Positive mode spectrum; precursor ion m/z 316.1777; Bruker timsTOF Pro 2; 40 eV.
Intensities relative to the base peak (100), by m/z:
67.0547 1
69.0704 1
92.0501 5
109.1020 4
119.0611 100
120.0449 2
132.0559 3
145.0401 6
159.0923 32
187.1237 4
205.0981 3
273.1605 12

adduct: [M+H]+
formula: C16H21N5O2
fragments: 109.1020 C8H13+, 92.0501 C6H6N+
rdbe: 9
groups: amide, benzene ring
smiles: CCC(OC1CCCC1)C(=O)Nc1ccc(-c2nnn[nH]2)cc1
